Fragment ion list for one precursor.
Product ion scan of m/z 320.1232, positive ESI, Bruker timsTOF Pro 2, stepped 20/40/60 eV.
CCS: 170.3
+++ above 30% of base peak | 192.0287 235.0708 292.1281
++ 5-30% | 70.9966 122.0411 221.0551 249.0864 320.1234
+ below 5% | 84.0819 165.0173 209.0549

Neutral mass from [M+H]+: 320.1232 - 1.0073 = 319.1159 Da.
Accurate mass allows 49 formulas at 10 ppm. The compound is C16H18FN3OS (+1.4 ppm, 9 rings plus double bonds).
Explained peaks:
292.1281 C15H19FN3S+, loss of carbon monoxide (CO)
249.0864 C13H14FN2S+, loss of C3H5NO
235.0708 C12H12FN2S+, loss of C4H7NO
221.0551 C11H10FN2S+, loss of C5H9NO
209.0549 C10H10FN2S+, loss of C6H9NO
192.0287 C10H7FNS+, loss of C6H12N2O
84.0819 C5H10N+, loss of C11H9FN2OS
Product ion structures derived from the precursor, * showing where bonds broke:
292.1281 *NCCCN(Cc1csc(-c2ccc(F)cc2)n1)C(*)C
221.0551 *CN(*)Cc1csc(-c2ccc(F)cc2)n1
209.0549 *N(*)Cc1csc(-c2ccc(F)cc2)n1
192.0287 *Cc1csc(-c2ccc(F)cc2)n1
Everything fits 4-{[2-(4-fluorophenyl)-1,3-thiazol-4-yl]methyl}-3-methyl-1,4-diazepan-2-one, C16H18FN3OS, SMILES CC1C(=O)NCCCN1Cc1csc(-c2ccc(F)cc2)n1.
